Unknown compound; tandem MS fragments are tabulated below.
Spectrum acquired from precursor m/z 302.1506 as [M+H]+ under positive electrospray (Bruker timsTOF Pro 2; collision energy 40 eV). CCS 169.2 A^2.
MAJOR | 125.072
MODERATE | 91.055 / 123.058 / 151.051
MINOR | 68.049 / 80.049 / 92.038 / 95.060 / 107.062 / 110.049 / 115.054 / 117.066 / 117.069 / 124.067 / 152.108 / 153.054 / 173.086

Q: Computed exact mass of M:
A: 301.1426
Q: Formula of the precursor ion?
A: C16H20N3O3+
Q: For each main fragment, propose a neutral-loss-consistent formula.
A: 151.051 C7H7N2O2+, 125.072 C6H9N2O+, 123.058 C6H7N2O+, 117.066 C4H9N2O2+, 91.055 C7H7+
Q: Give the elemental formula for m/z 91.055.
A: C7H7+
Q: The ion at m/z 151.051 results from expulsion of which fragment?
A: C9H13NO
Q: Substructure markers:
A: 91.055 = benzyl/tropylium
Q: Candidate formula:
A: C16H19N3O3
Q: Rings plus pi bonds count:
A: 9
Q: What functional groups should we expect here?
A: alcohol; urea; benzene ring; pyridine
Q: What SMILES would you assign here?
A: Cn1cccc(NC(=O)NC(CO)Cc2ccccc2)c1=O
